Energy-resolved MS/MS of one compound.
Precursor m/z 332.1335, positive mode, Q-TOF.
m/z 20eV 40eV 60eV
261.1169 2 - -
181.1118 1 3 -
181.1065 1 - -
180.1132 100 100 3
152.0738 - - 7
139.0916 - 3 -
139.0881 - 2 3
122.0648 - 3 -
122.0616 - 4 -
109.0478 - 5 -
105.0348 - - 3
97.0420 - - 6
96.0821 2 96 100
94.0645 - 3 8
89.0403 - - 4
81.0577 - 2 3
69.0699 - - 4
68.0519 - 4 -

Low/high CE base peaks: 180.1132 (C9H14N3O+) / 96.0821 (C6H10N+).
Adduct	[M+H]+
Formula	C13H16F3N5O2
Smiles	Cc1nc(CN2CCCCC2c2nnc(CC(F)(F)F)o2)no1
Name	1-[(5-methyl-1,2,4-oxadiazol-3-yl)methyl]-2-[5-(2,2,2-trifluoroethyl)-1,3,4-oxadiazol-2-yl]piperidine
